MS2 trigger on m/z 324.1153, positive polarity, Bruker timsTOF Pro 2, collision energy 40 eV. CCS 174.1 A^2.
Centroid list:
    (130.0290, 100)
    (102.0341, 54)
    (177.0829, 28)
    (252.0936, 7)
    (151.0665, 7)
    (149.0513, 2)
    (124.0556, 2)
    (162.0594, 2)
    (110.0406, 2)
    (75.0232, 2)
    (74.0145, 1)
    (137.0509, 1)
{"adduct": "[M+H]+", "precursor_ion": "C18H15FN3O2+", "formula": "C18H14FN3O2", "rdbe": "13", "groups": "amide, lactam, nitrile, benzene ring, aryl fluoride", "name": "3-(7-fluoro-5-methyl-4-oxo-2,3,4,5-tetrahydro-1H-1,5-benzodiazepine-1-carbonyl)benzonitrile", "smiles": "CN1C(=O)CCN(C(=O)c2cccc(C#N)c2)c2ccc(F)cc21"}
